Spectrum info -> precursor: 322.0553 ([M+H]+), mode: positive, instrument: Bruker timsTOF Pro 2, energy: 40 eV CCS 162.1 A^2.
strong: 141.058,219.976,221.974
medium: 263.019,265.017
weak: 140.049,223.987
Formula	C14H16BrN3O
Groups	amide; tertiary amine; benzene ring; pyridine; aryl bromide
Smiles	CNC(=O)CN(C)Cc1cc(Br)cc2cccnc12
